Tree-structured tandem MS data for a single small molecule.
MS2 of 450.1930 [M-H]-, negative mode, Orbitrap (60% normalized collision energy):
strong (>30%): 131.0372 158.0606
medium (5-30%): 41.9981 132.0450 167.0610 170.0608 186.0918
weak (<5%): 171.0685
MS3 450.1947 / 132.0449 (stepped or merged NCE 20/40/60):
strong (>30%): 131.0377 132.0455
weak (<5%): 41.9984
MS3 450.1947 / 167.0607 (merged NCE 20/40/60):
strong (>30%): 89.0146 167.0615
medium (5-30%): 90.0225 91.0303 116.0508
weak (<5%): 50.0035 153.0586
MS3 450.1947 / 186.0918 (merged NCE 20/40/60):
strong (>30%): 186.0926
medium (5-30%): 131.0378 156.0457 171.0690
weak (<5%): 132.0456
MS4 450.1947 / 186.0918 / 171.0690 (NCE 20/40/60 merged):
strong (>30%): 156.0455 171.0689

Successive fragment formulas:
C27H24N5O2-, minus C19H18N4O gives C8H6NO-
C27H24N5O2-, minus C16H17N3O2 gives C11H7N2-
C27H24N5O2-, minus C15H12N4O gives C12H12NO-, minus CH3 gives C11H9NO-
1. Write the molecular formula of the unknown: C27H25N5O2
2. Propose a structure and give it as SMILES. Cc1nn(-c2ccccc2)c2nc(C(=O)N3CCC(C4C(=O)Nc5ccccc54)CC3)ccc12
